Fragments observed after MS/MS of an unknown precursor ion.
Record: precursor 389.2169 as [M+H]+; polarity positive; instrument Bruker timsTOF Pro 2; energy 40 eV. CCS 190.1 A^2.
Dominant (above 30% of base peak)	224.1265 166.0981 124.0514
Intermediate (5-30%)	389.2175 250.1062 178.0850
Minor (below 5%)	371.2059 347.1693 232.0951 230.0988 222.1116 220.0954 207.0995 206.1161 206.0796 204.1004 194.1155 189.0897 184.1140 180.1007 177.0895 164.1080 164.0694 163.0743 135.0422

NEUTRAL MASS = 388.2086
PRECURSOR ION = C18H28F3N4O2+
NEUTRAL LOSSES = C3H6 (propene) to 347.1693
FORMULA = C18H27F3N4O2
GROUPS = urea; piperidine; pyrazole; trifluoromethyl
SMILES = Cc1cc(NC(=O)N2CCC(C(F)(F)F)C3(CCOCC3)C2)nn1C(C)C
NAME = N-[5-methyl-1-(propan-2-yl)-1H-pyrazol-3-yl]-5-(trifluoromethyl)-9-oxa-2-azaspiro[5.5]undecane-2-carboxamide
